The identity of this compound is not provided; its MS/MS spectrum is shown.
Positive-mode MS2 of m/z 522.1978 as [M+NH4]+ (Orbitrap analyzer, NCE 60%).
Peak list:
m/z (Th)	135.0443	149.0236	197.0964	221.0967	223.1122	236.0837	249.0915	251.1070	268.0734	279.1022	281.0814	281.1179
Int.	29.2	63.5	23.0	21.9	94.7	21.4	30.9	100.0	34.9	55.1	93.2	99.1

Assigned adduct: [M+NH4]+. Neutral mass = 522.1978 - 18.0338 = 504.1640 Da.
214 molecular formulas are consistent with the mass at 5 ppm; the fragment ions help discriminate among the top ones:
C26H32O6S2 -0.1 ppm, 100%
C24H26F2N4O4S -0.6 ppm, 100%
C21H25ClN8O5 +0.7 ppm, 100%
C25H28O11 +1.6 ppm, 100%
Parsimony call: C25H28O11 (+1.6 ppm, RDBE 12) beats C26H32O6S2, which covers the fragments equally but needs more heteroatom kinds.
Working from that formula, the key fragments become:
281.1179 C18H17O3+, loss of C7H15NO8
281.0814 C17H13O4+, loss of C8H19NO7
279.1022 C18H15O3+, loss of C7H17NO8
251.1070 C17H15O2+, loss of C8H17NO9
223.1122 C16H15O+, loss of C9H17NO10
Pathway/superclass/class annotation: Shikimates and Phenylpropanoids > Lignans > Neolignans
These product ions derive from COc1cc(C(O)CCOC2OC(CO)C(O)C(O)C2O)cc2cc(-c3ccc4c(c3)OCO4)oc12, molecular formula C25H28O11.
